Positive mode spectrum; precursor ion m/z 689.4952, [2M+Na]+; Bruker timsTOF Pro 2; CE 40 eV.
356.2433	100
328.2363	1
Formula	C18H31N5O
Smiles	C1CCCCC1C1(CNC(=O)c2cn(CCN)nn2)CCCCC1
